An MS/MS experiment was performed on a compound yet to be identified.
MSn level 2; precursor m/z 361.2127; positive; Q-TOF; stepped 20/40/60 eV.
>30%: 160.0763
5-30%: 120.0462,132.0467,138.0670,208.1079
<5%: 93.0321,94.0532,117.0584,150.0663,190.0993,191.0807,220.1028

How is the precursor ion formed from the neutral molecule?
[M+H]+
Formula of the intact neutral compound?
C20H28N2O4
Annotation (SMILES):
Cc1ccc(NC(=O)CC2(C(=O)O)CCCCCC2)c(C(=O)N(C)C)c1
